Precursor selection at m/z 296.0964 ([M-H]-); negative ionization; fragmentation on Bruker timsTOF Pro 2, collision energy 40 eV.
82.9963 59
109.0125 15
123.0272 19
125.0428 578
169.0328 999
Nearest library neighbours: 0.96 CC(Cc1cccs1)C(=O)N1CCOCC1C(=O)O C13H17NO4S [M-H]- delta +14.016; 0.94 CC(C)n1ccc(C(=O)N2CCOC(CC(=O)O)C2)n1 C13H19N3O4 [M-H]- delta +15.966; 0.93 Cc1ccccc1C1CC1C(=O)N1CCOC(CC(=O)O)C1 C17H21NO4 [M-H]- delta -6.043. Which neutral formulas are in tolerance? C14H19NO4S (+0.7 ppm), C11H18ClF2N3O2 (-6.3 ppm), C12H16FN5OS (-7.7 ppm), C13H22Cl2FNO (-8.7 ppm); 33 CHNOPSFCl formulas within 10 ppm. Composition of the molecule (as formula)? C14H19NO4S. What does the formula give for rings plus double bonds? 6. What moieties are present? carboxylic acid, amide, morpholine, thiophene. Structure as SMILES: CC(Cc1cccs1)C(=O)N1CCOC(CC(=O)O)C1.
